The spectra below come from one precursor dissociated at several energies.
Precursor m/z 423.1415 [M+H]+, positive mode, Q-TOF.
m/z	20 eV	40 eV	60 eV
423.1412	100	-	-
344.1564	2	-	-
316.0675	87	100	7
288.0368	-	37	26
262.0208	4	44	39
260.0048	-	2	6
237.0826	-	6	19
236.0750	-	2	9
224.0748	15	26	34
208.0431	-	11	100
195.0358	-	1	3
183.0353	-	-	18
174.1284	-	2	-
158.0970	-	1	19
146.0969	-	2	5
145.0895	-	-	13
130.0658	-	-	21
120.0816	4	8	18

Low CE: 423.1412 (C20H27N2O4S2+) most intense. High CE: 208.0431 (C10H10NO2S+) most intense.
FRAGMENTS: 316.0675 C13H18NO4S2+, 288.0368 C11H14NO4S2+, 262.0208 C9H12NO4S2+, 237.0826 C12H15NO2S+, 224.0748 C11H14NO2S+, 208.0431 C10H10NO2S+, 183.0353 C8H9NO2S+, 158.0970 C11H12N+
FORMULA: C20H26N2O4S2
NAME: N-{[1-(2,4-dimethanesulfonylphenyl)pyrrolidin-2-yl]methyl}-N-methylaniline
SMILES: CN(CC1CCCN1c1ccc(S(C)(=O)=O)cc1S(C)(=O)=O)c1ccccc1
